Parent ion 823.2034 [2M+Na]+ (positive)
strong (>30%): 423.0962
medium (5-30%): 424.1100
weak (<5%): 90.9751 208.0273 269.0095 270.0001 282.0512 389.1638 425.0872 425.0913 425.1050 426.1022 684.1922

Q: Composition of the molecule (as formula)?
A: C18H19F3N2O3S
Q: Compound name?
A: 3-(morpholine-4-sulfonyl)-N-{[2-(trifluoromethyl)phenyl]methyl}aniline
Q: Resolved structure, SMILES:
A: O=S(=O)(c1cccc(NCc2ccccc2C(F)(F)F)c1)N1CCOCC1
Q: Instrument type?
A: Bruker timsTOF Pro 2
Q: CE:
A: 60 eV
Q: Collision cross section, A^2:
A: 266.4
